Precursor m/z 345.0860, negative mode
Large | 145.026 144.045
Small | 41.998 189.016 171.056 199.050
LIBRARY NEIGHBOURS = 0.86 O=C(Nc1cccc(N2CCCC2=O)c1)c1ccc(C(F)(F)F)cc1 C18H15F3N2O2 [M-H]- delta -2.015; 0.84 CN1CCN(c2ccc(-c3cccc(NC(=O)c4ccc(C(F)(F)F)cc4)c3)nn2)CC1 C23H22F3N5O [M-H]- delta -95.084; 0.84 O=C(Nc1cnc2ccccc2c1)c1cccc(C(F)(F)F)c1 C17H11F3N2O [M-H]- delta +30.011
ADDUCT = [M-H]-
NEUTRAL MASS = 346.0929
FORMULA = C18H13F3N2O2
INSTRUMENT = Orbitrap ID-X
COLLISION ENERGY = 60% (normalized)
